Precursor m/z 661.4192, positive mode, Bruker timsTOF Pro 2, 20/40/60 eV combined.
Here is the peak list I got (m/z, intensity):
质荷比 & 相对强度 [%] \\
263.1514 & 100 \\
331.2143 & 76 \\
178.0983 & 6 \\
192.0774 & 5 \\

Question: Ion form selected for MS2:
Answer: [2M+H]+
Question: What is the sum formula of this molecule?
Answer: C18H26N4O2
Question: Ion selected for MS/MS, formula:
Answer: C36H53N8O4+
Question: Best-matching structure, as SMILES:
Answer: c1(C(=O)N2CCCC2)cnn(CC(=O)N(C2CC2)C(C)C2CC2)c1
